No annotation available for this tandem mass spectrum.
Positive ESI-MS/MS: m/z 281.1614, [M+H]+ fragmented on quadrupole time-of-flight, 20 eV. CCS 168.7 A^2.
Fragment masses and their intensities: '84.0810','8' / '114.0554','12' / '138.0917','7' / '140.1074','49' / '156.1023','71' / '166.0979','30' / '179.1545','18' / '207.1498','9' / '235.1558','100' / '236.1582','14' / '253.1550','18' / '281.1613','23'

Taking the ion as [M+H]+, the neutral mass is 281.1614 - 1.0073 = 280.1541 Da.
Only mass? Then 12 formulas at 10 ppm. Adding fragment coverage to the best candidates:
C10H21FN4O4 -2.0 ppm, 42%
C13H20N4O3 +2.1 ppm, 96%
C11H25N2O4P -3.8 ppm, 42%
C10H24N4O3S -10.0 ppm, 42%
The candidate C13H20N4O3 wins on explained fragment intensity; error +2.1 ppm, RDBE 6.
Explaining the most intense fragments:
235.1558 C12H19N4O+, loss of formic acid (or H2O + CO) (CH2O2)
166.0979 C8H12N3O+, loss of C5H9NO2
114.0554 C5H8NO2+, loss of C8H13N3O
84.0810 C5H10N+, loss of C8H11N3O3
Pieces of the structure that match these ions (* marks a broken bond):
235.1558 *C1CCCN1C(=O)c1cn(CCC(C)C)nn1
166.0979 *C(=O)c1cn(CCC(C)C)nn1
114.0554 *N1CCCC1C(=O)O
Record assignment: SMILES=C1CCN(C(=O)c2cn(CCC(C)C)nn2)C1C(=O)O; formula=C13H20N4O3
